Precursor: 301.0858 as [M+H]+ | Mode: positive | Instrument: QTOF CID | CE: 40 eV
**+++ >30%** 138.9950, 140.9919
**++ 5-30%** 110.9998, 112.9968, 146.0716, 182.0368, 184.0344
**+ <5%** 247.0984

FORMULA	C15H13ClN4O
SMILES	N#Cc1ccc(NCCNC(=O)c2ccccc2Cl)nc1
